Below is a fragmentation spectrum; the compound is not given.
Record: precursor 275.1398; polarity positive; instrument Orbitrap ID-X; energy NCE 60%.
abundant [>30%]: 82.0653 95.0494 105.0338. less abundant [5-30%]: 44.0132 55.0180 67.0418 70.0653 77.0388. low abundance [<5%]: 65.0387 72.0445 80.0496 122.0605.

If [M+H]+ is correct, the neutral compound is 275.1398 - 1.0073 = 274.1325 Da.
Entry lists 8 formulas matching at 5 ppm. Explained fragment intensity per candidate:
C8H18N8OS +0.3 ppm, 100%
C12H19FN2O4 -1.3 ppm, 67%
C15H18N2O3 +2.8 ppm, 100%
C13H23O4P -3.2 ppm, 19%
C13H20F2N2S +3.6 ppm, 42%
Result: C15H18N2O3 (+2.8 ppm, RDBE 8). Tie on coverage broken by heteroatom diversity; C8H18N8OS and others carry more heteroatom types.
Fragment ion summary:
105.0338 C7H5O+, loss of C8H14N2O2; benzoyl
95.0494 C6H7O+, loss of C9H12N2O2
82.0653 C5H8N+, loss of C10H11NO3
70.0653 C4H8N+, loss of C11H11NO3
44.0132 CH2NO+, loss of C14H17NO2
The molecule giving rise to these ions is c1(C(=O)N2CCC3(CC2)NC(=O)C(C)O3)ccccc1 (C15H18N2O3).
Stereo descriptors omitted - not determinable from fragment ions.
